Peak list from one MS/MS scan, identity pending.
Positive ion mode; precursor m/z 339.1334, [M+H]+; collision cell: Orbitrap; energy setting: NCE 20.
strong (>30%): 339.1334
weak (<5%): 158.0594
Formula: C19H18N2O4
Smiles: COc1cc(OC)cc(C(=O)NCc2ccc(-c3ccoc3)nc2)c1
